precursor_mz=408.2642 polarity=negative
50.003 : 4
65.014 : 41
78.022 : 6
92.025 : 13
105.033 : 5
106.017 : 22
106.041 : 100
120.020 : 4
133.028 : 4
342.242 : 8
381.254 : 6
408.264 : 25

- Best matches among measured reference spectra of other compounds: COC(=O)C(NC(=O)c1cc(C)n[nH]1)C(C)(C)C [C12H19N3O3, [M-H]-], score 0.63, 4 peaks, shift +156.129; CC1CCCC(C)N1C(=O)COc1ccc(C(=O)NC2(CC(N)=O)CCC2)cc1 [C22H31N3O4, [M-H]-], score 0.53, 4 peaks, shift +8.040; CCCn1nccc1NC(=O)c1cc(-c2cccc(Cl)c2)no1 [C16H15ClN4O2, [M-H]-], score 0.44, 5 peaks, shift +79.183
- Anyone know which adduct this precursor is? [M-H]-
- Possible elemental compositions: C20H35F4N3O (-0.4 ppm), C18H40FN5S2 (+1.4 ppm), C23H34F3N3 (+2.4 ppm), C17H36FN5O5 (+3.5 ppm), C25H35N3O2 (-3.5 ppm); 16 CHNOPSFCl formulas within 5 ppm
- Elemental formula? C25H35N3O2
- Annotate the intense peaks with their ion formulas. 381.254 C24H33N2O2-, 133.028 C6H3N3O-, 106.041 C5H4N3-, 106.017 C5H2N2O-, 105.033 C5H3N3-, 92.025 C4H2N3-, 78.022 C4H2N2-, 65.014 C3HN2-
- Functional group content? ketone, alcohol, nitrile, pyrazole, steroid-type tetracycle
- Which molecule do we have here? Zuranolone
- Structure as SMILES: C1CC2C(CCC3(C)C(C(=O)Cn4cc(C#N)cn4)CCC23)C2CCC(C)(O)CC12
- Instrument: Orbitrap ID-X
- Which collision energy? NCE 60%
